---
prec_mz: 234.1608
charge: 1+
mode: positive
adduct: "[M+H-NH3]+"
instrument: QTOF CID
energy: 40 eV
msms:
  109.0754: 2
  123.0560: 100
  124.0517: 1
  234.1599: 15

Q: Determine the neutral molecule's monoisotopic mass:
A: 250.1794
Q: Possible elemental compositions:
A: C10H23FN4O2 (-1.7 ppm), C13H22N4O (+2.8 ppm), C11H27N2O2P (-3.8 ppm); 5 CHNOPSFCl formulas within 10 ppm
Q: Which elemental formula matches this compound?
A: C13H22N4O
Q: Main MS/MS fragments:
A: 123.0560 C6H7N2O+
Q: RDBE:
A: 5
Q: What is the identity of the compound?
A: 1-[1-(1,5-dimethyl-1H-pyrazole-4-carbonyl)-3-methylpiperidin-2-yl]methanamine
Q: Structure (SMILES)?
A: Cc1c(C(=O)N2CCCC(C)C2CN)cnn1C
